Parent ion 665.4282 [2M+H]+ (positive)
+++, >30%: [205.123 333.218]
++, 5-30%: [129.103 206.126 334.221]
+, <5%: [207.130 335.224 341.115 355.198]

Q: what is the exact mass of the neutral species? 332.2100
Molecular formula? C19H28N2O3
Fragment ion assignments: 333.218 C19H29N2O3+; 205.123 C13H17O2+; 129.103 C6H13N2O+
Report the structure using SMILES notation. CC(C)c1cc(C(=O)NC2CCC(=O)N(C)C2)c(O)c(C(C)C)c1
Instrument: Bruker timsTOF Pro 2
CE: 40 eV
CCS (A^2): 256.1
